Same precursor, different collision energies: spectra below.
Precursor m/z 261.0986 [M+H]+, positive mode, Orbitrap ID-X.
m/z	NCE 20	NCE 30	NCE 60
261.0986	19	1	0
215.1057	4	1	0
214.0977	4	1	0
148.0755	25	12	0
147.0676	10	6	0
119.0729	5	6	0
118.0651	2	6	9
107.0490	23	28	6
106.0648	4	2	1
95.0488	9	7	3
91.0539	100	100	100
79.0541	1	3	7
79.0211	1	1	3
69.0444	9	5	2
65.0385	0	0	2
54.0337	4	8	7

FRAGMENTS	148.0755 C9H10NO+, 91.0539 C7H7+
FORMULA	C12H12N4O3
SMILES	n1(CC(=O)NCc2ccccc2)ccnc1[N+](=O)[O-]
NAME	Benznidazole
